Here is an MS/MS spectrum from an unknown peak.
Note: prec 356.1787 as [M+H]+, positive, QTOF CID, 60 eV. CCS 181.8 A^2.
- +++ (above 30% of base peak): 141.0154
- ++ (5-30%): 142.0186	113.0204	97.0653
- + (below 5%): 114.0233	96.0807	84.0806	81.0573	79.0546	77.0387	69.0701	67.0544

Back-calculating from [M+H]+, 356.1787 - 1.0073 yields a neutral mass of 355.1714 Da.
Accurate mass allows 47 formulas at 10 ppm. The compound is C17H23F2N3O3 (+1.9 ppm, 7 rings plus double bonds).
Assign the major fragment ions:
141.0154 C7H3F2O+, loss of C10H21N3O2
113.0204 C6H3F2+, loss of C11H21N3O3
97.0653 C6H9O+, loss of C11H15F2N3O2
The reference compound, c1c(F)cc(F)cc1C(=O)NCC(=O)NCC1(N(C)C)CCOCC1, has the formula C17H23F2N3O3.
